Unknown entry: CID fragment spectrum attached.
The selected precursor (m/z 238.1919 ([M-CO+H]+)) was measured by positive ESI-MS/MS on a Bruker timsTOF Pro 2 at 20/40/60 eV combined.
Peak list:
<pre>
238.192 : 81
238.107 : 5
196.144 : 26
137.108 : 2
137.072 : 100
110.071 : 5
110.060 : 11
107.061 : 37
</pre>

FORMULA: C14H23N3O2
SMILES: C1CCOC1CCN(C)Cc1n[nH]c2c1COCC2
